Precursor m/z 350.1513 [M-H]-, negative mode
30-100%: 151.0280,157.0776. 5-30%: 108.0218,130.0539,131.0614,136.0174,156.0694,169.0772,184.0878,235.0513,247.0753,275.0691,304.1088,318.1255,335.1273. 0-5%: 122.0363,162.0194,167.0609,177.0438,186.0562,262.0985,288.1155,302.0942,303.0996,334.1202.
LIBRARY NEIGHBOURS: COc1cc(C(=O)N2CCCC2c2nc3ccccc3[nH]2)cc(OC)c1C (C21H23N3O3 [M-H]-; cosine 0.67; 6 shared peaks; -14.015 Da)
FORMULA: C20H21N3O3
FRAGMENTS: 335.1273 C19H17N3O3-; 318.1255 C19H16N3O2-; 304.1088 C18H14N3O2-; 184.0878 C11H10N3-; 169.0772 C11H9N2-; 157.0776 C10H9N2-; 156.0694 C10H8N2-; 131.0614 C8H7N2-
SMILES: COc1ccc(OC)c(C(=O)N2CCCC2c2nc3ccccc3[nH]2)c1
NAME: 2-[1-(2,5-dimethoxybenzoyl)pyrrolidin-2-yl]-1H-1,3-benzodiazole
INSTRUMENT: Bruker timsTOF Pro 2
COLLISION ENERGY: 40 eV
CCS: 181.5
